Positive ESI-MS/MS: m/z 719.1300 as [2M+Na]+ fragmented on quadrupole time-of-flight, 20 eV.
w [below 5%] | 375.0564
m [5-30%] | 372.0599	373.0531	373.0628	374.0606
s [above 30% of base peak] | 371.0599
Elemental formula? C17H17ClN2O2S.
